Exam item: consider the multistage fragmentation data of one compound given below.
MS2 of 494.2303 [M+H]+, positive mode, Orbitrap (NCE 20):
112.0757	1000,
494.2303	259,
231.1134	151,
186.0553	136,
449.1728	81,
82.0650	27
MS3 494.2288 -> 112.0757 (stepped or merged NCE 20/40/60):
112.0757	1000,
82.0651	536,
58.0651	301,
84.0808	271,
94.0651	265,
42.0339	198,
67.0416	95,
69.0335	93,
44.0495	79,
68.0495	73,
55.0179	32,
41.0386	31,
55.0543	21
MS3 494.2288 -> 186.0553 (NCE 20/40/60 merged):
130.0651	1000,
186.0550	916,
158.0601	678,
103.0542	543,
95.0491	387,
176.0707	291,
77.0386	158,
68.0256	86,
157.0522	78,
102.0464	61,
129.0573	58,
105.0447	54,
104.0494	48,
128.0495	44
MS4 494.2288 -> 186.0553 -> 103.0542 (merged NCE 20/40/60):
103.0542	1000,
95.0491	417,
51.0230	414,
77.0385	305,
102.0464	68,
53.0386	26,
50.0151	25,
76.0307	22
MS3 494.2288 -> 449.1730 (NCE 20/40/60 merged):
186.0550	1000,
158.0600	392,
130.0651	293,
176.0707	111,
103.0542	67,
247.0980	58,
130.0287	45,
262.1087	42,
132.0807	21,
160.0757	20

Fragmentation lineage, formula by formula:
C28H28N7O2+ -(C22H18N6O)-> C6H10NO+
C28H28N7O2+ -(C17H20N6)-> C11H8NO2+
C28H28N7O2+ -(C2H7N)-> C26H21N6O2+
Formula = C28H27N7O2
Smiles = CN(C)CC=CC(=O)Nc1cccc(C(=O)Nc2ccc(Nc3nccc(-c4cccnc4)n3)cc2)c1
Name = JNK-IN-7
